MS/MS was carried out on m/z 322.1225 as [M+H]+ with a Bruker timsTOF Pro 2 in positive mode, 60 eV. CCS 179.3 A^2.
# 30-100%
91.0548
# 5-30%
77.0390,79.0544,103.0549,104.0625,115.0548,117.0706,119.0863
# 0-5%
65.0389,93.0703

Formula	C15H19N3O3S
Smiles	CC(C)c1cccc(S(=O)(=O)NCc2nc(C3CC3)no2)c1
